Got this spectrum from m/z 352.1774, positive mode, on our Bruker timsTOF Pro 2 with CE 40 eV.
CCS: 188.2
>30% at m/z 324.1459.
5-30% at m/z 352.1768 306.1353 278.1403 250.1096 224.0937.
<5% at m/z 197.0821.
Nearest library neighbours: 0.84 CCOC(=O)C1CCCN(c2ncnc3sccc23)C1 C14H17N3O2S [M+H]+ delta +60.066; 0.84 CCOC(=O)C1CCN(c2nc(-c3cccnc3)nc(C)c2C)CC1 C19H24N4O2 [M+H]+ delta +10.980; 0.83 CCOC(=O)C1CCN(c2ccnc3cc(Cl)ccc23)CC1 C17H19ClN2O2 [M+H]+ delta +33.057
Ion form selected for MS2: [M+H]+
Formula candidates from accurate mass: C10H23FN9O2P (+1.4 ppm), C19H21N5O2 (+1.7 ppm), C14H22ClN9 (+4.1 ppm), C14H27FN3O4P (-6.3 ppm), C11H22FN7O5 (+9.9 ppm); 41 CHNOPSFCl formulas within 10 ppm
Formula: C19H21N5O2
Identify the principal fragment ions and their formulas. 324.1459 C17H18N5O2+; 306.1353 C17H16N5O+; 278.1403 C16H16N5+; 250.1096 C14H12N5+; 224.0937 C12H10N5+
IHD? 12
What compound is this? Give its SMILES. CCOC(=O)C1CCN(c2ncnc3c2cnn3-c2ccccc2)CC1
What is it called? ethyl 1-{1-phenyl-1H-pyrazolo[3,4-d]pyrimidin-4-yl}piperidine-4-carboxylate
